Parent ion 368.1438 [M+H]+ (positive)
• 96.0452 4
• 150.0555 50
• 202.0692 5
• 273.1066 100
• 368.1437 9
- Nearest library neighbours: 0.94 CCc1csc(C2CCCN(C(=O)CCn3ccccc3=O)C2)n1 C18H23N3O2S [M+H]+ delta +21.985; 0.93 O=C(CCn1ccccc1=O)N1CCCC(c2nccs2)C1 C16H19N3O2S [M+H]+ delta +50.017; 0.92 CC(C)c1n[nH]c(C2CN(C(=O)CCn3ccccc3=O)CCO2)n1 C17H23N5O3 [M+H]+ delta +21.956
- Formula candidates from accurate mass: C14H26ClF4NOS (+1.5 ppm), C20H21N3O2S (+2.9 ppm), C13H24ClFN5O2P (+6.8 ppm); 84 CHNOPSFCl formulas within 10 ppm
- Chemical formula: C20H21N3O2S
- What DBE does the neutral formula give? 12
- Canonical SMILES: C1CCN(C(=O)CCn2ccccc2=O)CC1c1nc2ccccc2s1
- MS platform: Bruker timsTOF Pro 2
- Collision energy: 20 eV
- Collision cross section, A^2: 178.0
